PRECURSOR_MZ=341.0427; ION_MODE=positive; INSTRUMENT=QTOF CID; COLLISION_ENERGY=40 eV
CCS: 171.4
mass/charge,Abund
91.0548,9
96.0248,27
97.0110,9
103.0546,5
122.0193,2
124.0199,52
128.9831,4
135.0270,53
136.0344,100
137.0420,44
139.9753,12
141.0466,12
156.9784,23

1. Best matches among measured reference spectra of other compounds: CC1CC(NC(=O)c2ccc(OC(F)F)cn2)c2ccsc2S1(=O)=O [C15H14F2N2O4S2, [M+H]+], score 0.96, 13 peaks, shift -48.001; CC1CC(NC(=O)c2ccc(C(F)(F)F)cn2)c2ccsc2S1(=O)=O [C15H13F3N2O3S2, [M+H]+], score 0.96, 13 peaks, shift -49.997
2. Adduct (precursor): [M+H]+
3. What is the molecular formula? C14H13FN2O3S2
4. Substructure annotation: amide; sulfone; pyridine; thiophene; aryl fluoride
5. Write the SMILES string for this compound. CC1CC(NC(=O)c2ccc(F)cn2)c2ccsc2S1(=O)=O
